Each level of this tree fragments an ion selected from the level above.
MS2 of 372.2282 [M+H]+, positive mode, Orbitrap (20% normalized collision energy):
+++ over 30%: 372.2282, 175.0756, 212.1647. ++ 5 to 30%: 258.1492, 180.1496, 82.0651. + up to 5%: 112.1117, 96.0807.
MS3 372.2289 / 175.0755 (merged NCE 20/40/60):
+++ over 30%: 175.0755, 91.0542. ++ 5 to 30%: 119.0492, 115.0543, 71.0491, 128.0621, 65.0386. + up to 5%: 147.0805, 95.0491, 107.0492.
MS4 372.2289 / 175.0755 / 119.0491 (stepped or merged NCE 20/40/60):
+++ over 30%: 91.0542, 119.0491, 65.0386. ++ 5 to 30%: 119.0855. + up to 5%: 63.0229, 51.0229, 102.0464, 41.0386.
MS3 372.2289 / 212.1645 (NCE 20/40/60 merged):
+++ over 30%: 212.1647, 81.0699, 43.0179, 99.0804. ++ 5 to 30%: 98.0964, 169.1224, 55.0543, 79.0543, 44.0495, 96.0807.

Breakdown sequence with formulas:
C21H30N3O3+, minus C10H19N3O gives C11H11O2+, minus C3H4O gives C8H7O+
{"formula": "C21H29N3O3", "smiles": "CCN1CCN(C2CCN(C(=O)c3cccc(C4CCOC4)c3)CC2)C1=O"}
